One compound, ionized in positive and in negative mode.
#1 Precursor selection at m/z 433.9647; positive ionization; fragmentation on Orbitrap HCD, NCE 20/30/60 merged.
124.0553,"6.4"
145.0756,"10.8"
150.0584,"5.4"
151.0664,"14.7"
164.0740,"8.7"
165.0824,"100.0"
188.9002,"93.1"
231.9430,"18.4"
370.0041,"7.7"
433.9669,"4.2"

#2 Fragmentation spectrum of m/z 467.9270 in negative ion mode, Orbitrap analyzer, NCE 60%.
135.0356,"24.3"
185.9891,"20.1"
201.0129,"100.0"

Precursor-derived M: 432.9574 from 433.9647 as [M+H]+; 432.9576 from 467.9270 as [M+Cl]-.
formula: C14H13BrFN3O3S2
smiles: CN1c2ccc(F)cc2N(CCNC(=O)c2cc(Br)cs2)S1(=O)=O
